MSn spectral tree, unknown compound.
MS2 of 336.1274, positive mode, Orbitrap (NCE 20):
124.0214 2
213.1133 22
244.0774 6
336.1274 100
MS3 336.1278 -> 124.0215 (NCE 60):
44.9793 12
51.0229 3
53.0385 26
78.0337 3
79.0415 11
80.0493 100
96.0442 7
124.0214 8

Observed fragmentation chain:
C18H18N5S+ -(C12H12N4)-> C6H6NS+
Adduct	[M+H]+
Formula	C18H17N5S
Smiles	CCn1c(SCc2cccnc2)nnc1-c1c[nH]c2ccccc12
